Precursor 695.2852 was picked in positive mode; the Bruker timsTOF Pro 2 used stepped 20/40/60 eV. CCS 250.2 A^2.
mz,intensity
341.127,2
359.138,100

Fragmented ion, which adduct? [2M+Na]+. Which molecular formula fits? C20H20N2O3.
